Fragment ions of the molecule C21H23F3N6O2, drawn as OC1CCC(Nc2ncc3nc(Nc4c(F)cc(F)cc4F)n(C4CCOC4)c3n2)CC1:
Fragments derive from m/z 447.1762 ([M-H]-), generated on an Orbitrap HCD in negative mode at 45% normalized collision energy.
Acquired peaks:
ABUNDANT (> 30 %) at m/z 139.0876; 217.0326; 302.0847; 357.1263.
LESS ABUNDANT (5–30 %) at m/z 67.0300; 121.0770; 232.0434; 259.0539; 287.0739; 427.1681.
LOW ABUNDANCE (≤ 5 %) at m/z 231.0356; 447.1744.
